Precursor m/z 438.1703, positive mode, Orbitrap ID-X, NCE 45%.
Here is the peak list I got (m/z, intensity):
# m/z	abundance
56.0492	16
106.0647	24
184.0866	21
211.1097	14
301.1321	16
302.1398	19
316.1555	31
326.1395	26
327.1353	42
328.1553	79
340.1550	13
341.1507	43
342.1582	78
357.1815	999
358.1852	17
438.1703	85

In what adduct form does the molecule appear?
[M+H]+
Neutral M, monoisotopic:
437.1634
Based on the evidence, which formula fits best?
C21H23N7O2S
Which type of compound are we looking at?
Amines
SMILES:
Cc1ccc(Nc2nccc(N(C)c3ccc4c(C)n(C)nc4c3)n2)cc1S(N)(=O)=O
Known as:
Pazopanib
